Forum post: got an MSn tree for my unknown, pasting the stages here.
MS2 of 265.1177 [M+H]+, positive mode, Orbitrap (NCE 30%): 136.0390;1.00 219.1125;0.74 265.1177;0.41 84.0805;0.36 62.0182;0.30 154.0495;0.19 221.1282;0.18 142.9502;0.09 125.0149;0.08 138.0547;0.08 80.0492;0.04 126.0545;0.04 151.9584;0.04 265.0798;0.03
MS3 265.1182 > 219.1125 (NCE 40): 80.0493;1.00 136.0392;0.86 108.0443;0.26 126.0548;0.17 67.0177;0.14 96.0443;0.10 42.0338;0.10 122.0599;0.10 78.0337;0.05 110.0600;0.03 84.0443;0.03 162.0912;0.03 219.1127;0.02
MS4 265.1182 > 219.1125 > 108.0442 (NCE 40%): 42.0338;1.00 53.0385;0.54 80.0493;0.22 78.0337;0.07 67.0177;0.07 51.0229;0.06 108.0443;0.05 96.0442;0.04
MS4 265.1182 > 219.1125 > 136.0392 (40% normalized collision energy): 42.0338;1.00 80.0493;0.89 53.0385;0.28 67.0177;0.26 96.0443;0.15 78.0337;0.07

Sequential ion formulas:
C13H17N2O4+ -(CH2O2)-> C12H15N2O2+ -(C6H9NO)-> C6H6NO+
C13H17N2O4+ -(CH2O2)-> C12H15N2O2+ -(C5H9N)-> C7H6NO2+
Q: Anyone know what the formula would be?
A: C13H16N2O4
Q: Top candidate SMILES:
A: Cn1ccc(C(=O)N2CCCCC2C(=O)O)cc1=O
